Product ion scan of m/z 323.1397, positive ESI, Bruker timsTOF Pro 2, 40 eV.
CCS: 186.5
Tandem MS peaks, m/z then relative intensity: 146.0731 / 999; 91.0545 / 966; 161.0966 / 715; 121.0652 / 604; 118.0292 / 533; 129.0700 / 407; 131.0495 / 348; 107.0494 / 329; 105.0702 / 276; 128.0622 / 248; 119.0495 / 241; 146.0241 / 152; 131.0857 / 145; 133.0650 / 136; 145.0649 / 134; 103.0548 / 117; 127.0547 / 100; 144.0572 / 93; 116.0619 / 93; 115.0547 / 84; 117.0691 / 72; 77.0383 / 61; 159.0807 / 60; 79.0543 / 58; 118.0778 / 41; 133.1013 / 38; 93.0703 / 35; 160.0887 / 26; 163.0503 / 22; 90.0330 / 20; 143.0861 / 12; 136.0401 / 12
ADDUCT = [M+H]+
NEUTRAL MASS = 322.1317
PRECURSOR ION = C19H19N2O3+
FRAGMENTS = 161.0966 C11H13O+, 146.0731 C10H10O+, 121.0652 C8H9O+, 118.0292 C7H4NO+, 91.0545 C7H7+
DIAGNOSTIC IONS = 91.0545 = benzyl/tropylium
FORMULA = C19H18N2O3
RDBE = 12
GROUPS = amide; methoxy; benzene ring; pyridine; furan
SMILES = COc1cccc(C2CC(NC(=O)c3nccc4occc34)C2)c1
